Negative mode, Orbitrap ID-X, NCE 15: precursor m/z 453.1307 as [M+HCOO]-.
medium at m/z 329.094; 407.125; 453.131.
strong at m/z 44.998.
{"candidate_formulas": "C16H25ClF4O5 (-0.4 ppm), C21H15F3N6 (+3.6 ppm), C21H25ClO6 (-3.6 ppm); 93 CHNOPSFCl formulas within 5 ppm", "formula": "C21H25ClO6", "precursor_ion": "C22H26ClO8-", "fragments": "407.125 C21H24ClO6-; 329.094 C19H18ClO3-", "class": "Carbohydrates and carbohydrate conjugates", "name": "Dapagliflozin", "smiles": "CCOc1ccc(Cc2cc(C3OC(CO)C(O)C(O)C3O)ccc2Cl)cc1"}
